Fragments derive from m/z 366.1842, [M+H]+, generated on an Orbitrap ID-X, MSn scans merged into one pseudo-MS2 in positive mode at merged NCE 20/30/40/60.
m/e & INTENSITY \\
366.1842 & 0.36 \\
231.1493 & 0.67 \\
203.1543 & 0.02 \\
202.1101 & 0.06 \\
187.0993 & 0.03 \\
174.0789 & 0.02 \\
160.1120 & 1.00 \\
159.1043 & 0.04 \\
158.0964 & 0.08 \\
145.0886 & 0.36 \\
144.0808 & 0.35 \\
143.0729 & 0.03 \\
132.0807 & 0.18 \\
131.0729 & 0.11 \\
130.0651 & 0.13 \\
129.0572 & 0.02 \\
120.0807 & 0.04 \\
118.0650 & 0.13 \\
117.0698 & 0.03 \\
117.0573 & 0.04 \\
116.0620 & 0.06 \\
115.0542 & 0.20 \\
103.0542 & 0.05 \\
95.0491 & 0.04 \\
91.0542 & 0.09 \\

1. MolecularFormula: C18H27N3O3S
2. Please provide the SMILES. C1CS(=O)(=O)CCN1CCNC(=O)C1(c2ccc(N(C)C)cc2)CC1
